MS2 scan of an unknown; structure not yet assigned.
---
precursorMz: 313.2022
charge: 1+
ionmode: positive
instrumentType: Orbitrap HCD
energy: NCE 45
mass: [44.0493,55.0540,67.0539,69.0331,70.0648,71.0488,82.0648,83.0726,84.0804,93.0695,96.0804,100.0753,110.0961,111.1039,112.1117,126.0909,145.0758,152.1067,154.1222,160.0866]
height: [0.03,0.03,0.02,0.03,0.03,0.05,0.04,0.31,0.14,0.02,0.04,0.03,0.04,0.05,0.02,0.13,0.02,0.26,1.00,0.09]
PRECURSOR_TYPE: [M+H]+. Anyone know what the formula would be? C18H24N4O. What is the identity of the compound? 6-methyl-N-[1-(oxolan-3-yl)piperidin-4-yl]quinazolin-4-amine. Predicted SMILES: Cc1ccc2ncnc(NC3CCN(C4CCOC4)CC3)c2c1.
